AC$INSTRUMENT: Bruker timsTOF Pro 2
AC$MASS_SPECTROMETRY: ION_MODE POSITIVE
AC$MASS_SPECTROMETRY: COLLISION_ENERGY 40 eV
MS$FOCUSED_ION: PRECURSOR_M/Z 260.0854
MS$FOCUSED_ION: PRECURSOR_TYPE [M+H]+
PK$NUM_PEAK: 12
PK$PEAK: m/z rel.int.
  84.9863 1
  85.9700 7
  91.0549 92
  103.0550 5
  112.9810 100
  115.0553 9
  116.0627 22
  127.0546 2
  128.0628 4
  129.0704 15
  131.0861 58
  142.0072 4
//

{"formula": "C13H13N3OS", "name": "3-(2-phenylpyrrolidine-1-carbonyl)-1,2,5-thiadiazole", "smiles": "c1ccccc1C1CCCN1C(=O)c1cnsn1"}
